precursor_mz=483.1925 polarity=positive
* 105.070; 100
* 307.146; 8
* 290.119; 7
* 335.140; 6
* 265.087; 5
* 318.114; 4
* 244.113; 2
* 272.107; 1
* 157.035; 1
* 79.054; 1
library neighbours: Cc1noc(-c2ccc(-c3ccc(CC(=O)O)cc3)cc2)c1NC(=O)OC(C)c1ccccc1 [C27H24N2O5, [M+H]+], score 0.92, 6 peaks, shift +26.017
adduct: [M+H]+
formula: C29H26N2O5
fragments: 335.140 C20H19N2O3+, 318.114 C20H16NO3+, 307.146 C19H19N2O2+, 290.119 C19H16NO2+, 105.070 C8H9+
smiles: Cc1noc(-c2ccc(-c3ccc(C4(C(=O)O)CC4)cc3)cc2)c1NC(=O)OC(C)c1ccccc1
instrument: Orbitrap ID-X
collision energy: NCE 30%
